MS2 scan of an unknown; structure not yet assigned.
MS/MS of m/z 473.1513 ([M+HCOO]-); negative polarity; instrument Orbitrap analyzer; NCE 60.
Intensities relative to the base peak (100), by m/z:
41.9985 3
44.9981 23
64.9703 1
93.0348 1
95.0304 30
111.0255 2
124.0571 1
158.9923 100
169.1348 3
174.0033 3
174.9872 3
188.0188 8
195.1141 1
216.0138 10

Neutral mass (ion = [M+HCOO]-): 473.1513 - 44.9982 = 428.1531 Da.
The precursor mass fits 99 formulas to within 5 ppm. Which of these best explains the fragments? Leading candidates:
C18H25FN4O5S +0.3 ppm, 100%
C16H27F3N4O2S2 +0.8 ppm, 100%
C11H25FN10O3S2 -1.3 ppm, 100%
Both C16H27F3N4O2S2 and C18H25FN4O5S rationalize the MS/MS pattern to the same extent, and the correct formula is C18H25FN4O5S (+0.3 ppm, RDBE 8).
Peak-by-peak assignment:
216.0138 C8H7FNO3S-, loss of C11H19N3O4
188.0188 C7H7FNO2S-, loss of C12H19N3O5
169.1348 C9H17N2O-, loss of C10H9FN2O6S
158.9923 C6H4FO2S-, loss of C13H22N4O5
95.0304 C6H4F-, loss of C13H22N4O7S
Fragment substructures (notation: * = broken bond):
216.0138 *C(O)CN(*)S(=O)(=O)c1ccc(F)cc1
188.0188 *CN(*)S(=O)(=O)c1ccc(F)cc1
158.9923 *S(=O)(=O)c1ccc(F)cc1
95.0304 *c1ccc(F)cc1
Solution: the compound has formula C18H25FN4O5S and SMILES C(=O)(NCC1CCCN(C(N)=O)C1)C1CC(O)CN1S(=O)(=O)c1ccc(F)cc1.
